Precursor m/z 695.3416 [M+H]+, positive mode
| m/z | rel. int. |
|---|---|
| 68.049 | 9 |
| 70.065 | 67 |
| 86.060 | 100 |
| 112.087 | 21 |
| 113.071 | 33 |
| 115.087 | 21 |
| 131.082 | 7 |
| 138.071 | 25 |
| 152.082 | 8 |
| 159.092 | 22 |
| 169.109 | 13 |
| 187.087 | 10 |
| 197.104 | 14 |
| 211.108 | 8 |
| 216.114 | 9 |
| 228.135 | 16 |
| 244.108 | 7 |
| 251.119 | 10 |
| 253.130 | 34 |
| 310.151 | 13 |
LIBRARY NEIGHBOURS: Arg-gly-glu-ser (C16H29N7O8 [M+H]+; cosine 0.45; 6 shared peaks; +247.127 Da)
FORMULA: C33H43FN10O6
FRAGMENTS: 253.130 C11H17N4O3+; 86.060 C4H8NO+; 70.065 C4H8N+
DIAGNOSTIC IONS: 159.092 = tryptophan immonium, 70.065 = pyrrolinium (proline/pyrrolidine immonium)
SMILES: NC(=O)C(Cc1c[nH]c2ccccc12)NC(=O)CNC(=O)C(CCCN=C(N)N)NC(=O)C1CC(O)CN1C(=O)C(N)Cc1ccc(F)cc1
NAME: Nemifitide
INSTRUMENT: Orbitrap ID-X
COLLISION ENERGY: NCE 45%
